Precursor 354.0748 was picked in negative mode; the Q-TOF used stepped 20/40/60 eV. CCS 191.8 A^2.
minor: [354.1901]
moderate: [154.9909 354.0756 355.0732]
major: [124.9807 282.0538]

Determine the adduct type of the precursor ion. [M-H]-. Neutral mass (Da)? 355.0823. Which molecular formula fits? C16H18ClNO6. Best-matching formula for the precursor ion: C16H17ClNO6-. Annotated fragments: 282.0538 C13H13ClNO4-, 154.9909 C7H4ClO2-, 124.9807 C6H2ClO-. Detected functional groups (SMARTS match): carboxylic acid, amide, benzene ring, aryl chloride. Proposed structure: C1COCCC1N(CCC(=O)O)C(=O)c1cc(Cl)c2c(c1)OCO2. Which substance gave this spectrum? 3-[1-(7-chloro-1,3-dioxaindan-5-yl)-N-(oxan-4-yl)formamido]propanoic acid.
